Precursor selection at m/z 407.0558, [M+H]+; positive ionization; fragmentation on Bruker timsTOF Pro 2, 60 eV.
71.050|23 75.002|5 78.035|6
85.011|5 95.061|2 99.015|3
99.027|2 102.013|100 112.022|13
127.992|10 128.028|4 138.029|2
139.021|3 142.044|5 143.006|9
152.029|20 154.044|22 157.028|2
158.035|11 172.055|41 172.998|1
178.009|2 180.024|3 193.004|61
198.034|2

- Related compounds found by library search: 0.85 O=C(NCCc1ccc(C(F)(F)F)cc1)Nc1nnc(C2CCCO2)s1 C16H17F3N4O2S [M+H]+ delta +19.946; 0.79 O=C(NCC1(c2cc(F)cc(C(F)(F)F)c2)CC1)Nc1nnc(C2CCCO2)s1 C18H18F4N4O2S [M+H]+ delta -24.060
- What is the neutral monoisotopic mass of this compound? 406.0478
- Candidate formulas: C15H14ClF3N4O2S (+1.8 ppm), C12H18ClF2N2O7P (-5.7 ppm), C18H10F4N4OS (-6.5 ppm); 273 CHNOPSFCl formulas within 10 ppm
- Molecular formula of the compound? C15H14ClF3N4O2S
- Identify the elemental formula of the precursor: C15H15ClF3N4O2S+
- Lost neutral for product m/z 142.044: C10H7ClF3NO2
- Annotated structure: O=C(NCc1ccc(Cl)c(C(F)(F)F)c1)Nc1nnc(C2CCCO2)s1
- Name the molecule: 1-{[4-chloro-3-(trifluoromethyl)phenyl]methyl}-3-[5-(oxolan-2-yl)-1,3,4-thiadiazol-2-yl]urea
